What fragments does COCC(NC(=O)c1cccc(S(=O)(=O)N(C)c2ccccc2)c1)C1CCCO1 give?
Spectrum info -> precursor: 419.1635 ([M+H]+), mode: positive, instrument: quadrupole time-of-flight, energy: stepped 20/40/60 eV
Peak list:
97.066/8 (C6H9O+),
104.026/8 (C7H4O+),
105.034/6 (C7H5O+),
106.066/5 (C7H8N+),
107.074/12 (C7H9N+),
168.996/10 (C7H5O3S+),
184.077/8 (C12H10NO+),
199.100/3,
217.111/26 (C13H15NO2+),
274.054/24 (C14H12NO3S+),
387.138/100 (C20H23N2O4S+),
419.164/53 (C21H27N2O5S+)
